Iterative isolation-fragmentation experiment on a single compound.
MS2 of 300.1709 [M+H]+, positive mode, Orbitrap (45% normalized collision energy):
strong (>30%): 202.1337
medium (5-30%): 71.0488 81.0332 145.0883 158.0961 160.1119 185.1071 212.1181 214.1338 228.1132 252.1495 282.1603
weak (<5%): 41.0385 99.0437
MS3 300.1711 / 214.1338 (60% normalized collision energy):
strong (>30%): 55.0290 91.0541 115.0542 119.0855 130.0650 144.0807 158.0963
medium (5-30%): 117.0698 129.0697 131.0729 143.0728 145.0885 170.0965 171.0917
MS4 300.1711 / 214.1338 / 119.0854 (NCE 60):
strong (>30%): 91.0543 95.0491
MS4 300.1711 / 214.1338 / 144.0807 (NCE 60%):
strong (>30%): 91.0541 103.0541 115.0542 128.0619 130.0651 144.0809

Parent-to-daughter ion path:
C17H22N3O2+, minus C4H6O2 gives C13H16N3+, minus C4H5N3 gives C9H11+
1. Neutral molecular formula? C17H21N3O2
2. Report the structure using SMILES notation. C1(C(=O)Nc2cc(-c3cc(C)c(C)cc3C)[nH]n2)CCOC1
